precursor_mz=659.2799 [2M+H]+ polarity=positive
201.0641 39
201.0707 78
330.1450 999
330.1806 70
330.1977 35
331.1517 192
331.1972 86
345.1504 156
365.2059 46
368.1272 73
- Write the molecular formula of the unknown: C17H19N3O4
- Propose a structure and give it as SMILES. COc1ccc(-c2cc(C(=O)N3CCC(C)(C(=O)O)C3)[nH]n2)cc1
- Instrument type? Bruker timsTOF Pro 2
- Energy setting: 40 eV
- CCS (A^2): 267.6
